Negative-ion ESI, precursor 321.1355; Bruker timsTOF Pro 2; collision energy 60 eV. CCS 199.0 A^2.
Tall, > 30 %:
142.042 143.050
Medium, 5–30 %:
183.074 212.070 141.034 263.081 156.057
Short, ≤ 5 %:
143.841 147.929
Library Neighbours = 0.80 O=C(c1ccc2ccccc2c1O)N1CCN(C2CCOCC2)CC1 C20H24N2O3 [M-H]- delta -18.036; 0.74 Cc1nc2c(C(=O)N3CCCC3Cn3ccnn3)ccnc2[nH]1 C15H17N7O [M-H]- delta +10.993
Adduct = [M-H]-
Candidate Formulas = C18H18N4O2 (-0.6 ppm), C12H23ClN4O4 (+6.2 ppm), C11H23N4O5P (+6.7 ppm), C16H17F3N4 (+7.0 ppm); 38 CHNOPSFCl formulas within 10 ppm
Formula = C18H18N4O2
Precursor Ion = C18H17N4O2-
Fragments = 212.070 C13H10NO2-, 143.050 C10H7O-, 141.034 C10H5O-
Groups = amide; phenol; benzene ring
Smiles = CCc1nnc2n1CCN(C(=O)c1cccc3cc(O)ccc13)C2
